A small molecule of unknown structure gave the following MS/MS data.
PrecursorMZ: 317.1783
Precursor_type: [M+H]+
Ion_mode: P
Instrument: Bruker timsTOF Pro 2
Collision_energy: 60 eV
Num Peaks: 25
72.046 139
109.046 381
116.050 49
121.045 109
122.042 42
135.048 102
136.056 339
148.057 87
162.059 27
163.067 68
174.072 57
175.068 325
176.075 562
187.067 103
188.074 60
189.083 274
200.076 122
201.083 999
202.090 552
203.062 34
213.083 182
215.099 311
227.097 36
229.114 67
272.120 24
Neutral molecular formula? C17H21FN4O
Enter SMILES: C1CCCC(c2nc(-c3cccc(F)c3)c[nH]2)N1C(=O)N(C)C
Record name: 2-[4-(3-fluorophenyl)-1H-imidazol-2-yl]-N,N-dimethylpiperidine-1-carboxamide
